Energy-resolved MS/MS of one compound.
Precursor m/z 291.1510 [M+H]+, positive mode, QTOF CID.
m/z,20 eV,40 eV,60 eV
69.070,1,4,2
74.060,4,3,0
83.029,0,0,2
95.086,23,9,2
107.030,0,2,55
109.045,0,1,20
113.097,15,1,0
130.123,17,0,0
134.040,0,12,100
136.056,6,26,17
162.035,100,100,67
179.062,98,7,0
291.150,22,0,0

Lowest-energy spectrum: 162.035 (C9H5FNO+) on top. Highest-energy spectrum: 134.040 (C8H5FN+) on top.
Fragments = 179.062 C9H8FN2O+, 162.035 C9H5FNO+, 136.056 C8H7FN+, 134.040 C8H5FN+, 130.123 C7H16NO+, 113.097 C7H13O+, 109.045 C7H6F+, 95.086 C7H11+
Formula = C16H19FN2O2
Smiles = CC1(C)CC(NC(=O)c2c[nH]c3cc(F)ccc23)CCO1
